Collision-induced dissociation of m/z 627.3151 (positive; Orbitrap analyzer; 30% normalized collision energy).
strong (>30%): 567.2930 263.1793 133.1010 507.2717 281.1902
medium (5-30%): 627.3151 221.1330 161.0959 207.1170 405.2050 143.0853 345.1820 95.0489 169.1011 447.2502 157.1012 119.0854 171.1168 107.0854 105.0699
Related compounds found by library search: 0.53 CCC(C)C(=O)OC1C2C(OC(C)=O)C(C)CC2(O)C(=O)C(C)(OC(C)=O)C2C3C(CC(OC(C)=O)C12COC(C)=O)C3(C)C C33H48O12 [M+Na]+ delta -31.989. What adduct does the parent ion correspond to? [M+Na]+. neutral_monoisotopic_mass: 604.3247. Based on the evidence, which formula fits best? C33H48O10. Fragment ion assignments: 567.2930 C31H44NaO8+; 507.2717 C29H40NaO6+; 133.1010 C10H13+. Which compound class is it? Lipids and lipid-like molecules > Prenol lipids > Diterpenoids. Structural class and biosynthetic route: Terpenoids > Diterpenoids. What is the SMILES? C=C1C(OC(C)=O)CCC2(C)C(OC(C)=O)C(OC(C)=O)C3=C(C)CC(OC(=O)C(C)CC)C(C(OC(C)=O)C12)C3(C)C. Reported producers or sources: Taxus wallichiana.
